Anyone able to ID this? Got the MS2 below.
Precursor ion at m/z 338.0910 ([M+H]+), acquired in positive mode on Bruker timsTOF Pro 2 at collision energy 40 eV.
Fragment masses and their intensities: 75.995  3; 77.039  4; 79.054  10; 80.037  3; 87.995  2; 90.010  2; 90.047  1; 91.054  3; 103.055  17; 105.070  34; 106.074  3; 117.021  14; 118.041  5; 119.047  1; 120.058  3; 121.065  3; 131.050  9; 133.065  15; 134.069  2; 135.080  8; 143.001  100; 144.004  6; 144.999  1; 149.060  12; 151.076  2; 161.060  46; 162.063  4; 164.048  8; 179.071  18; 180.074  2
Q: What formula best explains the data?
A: C15H16ClN3O4
Q: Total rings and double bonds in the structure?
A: 9
Q: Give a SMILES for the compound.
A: COc1cc(C(=O)O)ccc1CCNC(=O)c1c(Cl)cnn1C
